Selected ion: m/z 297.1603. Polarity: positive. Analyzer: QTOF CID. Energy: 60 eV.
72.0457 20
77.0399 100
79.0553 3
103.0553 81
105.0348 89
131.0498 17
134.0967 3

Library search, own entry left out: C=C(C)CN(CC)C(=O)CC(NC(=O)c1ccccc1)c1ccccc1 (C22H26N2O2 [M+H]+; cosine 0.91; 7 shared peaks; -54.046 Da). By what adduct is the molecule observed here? [M+H]+. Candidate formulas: C13H23F3N2S (-1.3 ppm), C18H20N2O2 (+1.8 ppm), C15H21FN2O3 (-2.0 ppm), C15H24ClF3 (+3.9 ppm), C15H24N2O2S (-9.5 ppm); 24 CHNOPSFCl formulas within 10 ppm. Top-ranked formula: C18H20N2O2. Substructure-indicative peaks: 105.0348 = benzoyl; 77.0399 = phenyl. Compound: N,N-dimethyl-3-phenyl-3-(phenylformamido)propanamide. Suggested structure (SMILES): N(C)(C)C(=O)CC(NC(=O)c1ccccc1)c1ccccc1.
